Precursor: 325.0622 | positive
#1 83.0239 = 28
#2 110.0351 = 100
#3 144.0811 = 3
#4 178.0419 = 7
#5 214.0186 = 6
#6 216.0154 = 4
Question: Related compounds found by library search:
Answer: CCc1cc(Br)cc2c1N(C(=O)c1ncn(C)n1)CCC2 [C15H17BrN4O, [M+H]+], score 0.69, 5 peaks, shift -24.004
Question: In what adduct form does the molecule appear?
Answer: [M+H]+
Question: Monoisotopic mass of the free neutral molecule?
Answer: 324.0545
Question: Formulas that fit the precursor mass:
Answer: C14H14Cl2N4O (+1.4 ppm), C11H10FN6O3P (+4.1 ppm), C9H13F5N2O3S (-5.5 ppm), C15H17ClN2S2 (+8.5 ppm), C9H10F2N4O7 (+9.8 ppm); 100 CHNOPSFCl formulas within 10 ppm
Question: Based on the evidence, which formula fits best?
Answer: C14H14Cl2N4O
Question: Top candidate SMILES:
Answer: Cc1c(Cl)cc2c(c1Cl)CCCN2C(=O)c1ncn(C)n1
Question: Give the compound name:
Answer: 5,7-dichloro-6-methyl-1-(1-methyl-1H-1,2,4-triazole-3-carbonyl)-1,2,3,4-tetrahydroquinoline
Question: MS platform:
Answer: Bruker timsTOF Pro 2
Question: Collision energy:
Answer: 60 eV
Question: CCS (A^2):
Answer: 170.1
